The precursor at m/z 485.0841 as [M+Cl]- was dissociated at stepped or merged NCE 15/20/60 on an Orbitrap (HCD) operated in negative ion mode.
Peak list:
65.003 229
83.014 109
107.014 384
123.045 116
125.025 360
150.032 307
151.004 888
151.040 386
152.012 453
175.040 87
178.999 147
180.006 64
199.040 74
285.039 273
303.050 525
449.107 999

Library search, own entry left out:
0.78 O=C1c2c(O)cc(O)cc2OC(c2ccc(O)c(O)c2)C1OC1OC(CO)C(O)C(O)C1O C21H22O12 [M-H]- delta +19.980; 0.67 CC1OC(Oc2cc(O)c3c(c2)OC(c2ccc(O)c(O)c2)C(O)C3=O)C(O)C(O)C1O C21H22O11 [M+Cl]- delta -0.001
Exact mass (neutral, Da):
450.1162
Possible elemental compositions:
C19H28Cl2N2O4S (0.0 ppm), C21H22O11 (-3.4 ppm), C13H24ClFN4O10 (-4.0 ppm); 166 CHNOPSFCl formulas within 5 ppm
Q: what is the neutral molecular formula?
C21H22O11
What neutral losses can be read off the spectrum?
ClH (hydrogen chloride) to 449.107
How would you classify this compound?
Flavonoids / Flavonoid glycosides
Which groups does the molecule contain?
ketone; phenol; alcohol; glycoside; benzene ring
Can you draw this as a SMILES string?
OC1C(C)OC(OC2C(=O)c3c(O)cc(O)cc3OC2c2ccc(O)c(O)c2)C(O)C1O
Identified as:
Astilbin
List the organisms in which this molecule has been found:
Smilax glabra, Vitis vinifera, Hypericum perforatum, Engelhardia roxburghiana and 18 more
